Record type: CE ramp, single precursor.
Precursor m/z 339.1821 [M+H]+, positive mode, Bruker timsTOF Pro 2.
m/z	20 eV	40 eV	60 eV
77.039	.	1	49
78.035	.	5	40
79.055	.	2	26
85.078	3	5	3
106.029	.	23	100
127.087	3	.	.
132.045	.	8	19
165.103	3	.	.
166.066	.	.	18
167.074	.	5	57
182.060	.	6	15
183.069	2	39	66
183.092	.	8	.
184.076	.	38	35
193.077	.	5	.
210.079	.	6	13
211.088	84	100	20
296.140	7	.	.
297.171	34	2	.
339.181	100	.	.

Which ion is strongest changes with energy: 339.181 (C19H23N4O2+) at the low end, 106.029 (C6H4NO+) at the high end.
FRAGMENTS: 297.171 C17H21N4O+; 211.088 C13H11N2O+; 210.079 C13H10N2O+; 184.076 C12H10NO+; 182.060 C12H8NO+; 132.045 C8H6NO+; 106.029 C6H4NO+; 79.055 C6H7+
FORMULA: C19H22N4O2
SMILES: CC(=O)N1CCN(Cc2cccc(NC(=O)c3ccncc3)c2)CC1
